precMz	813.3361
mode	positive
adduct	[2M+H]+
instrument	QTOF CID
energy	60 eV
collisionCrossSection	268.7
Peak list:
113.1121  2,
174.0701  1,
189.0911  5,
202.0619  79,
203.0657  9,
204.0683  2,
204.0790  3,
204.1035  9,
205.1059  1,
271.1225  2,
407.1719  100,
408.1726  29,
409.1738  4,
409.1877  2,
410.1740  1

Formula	C22H22N4O4
Precursor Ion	C44H45N8O8+
Fragments	407.1719 C22H23N4O4+; 204.1035 C12H14NO2+; 202.0619 C10H8N3O2+; 189.0911 C12H13O2+
Smiles	Cn1cc(-n2cc(C(=O)N3CCCC3c3cccc4c3OCCO4)ccc2=O)cn1
